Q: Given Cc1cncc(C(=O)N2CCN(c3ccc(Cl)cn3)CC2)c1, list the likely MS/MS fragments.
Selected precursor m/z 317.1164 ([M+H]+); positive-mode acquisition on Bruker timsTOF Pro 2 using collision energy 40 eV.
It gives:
DOMINANT (30-100%) | 92.0502 [C6H6N+] / 120.0449 [C7H6NO+]
INTERMEDIATE (5-30%) | 122.0606 [C7H8NO+]
MINOR (0-5%) | 65.0397 / 94.0659 [C6H8N+] / 163.0871 [C9H11N2O+]
Collision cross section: 174.4
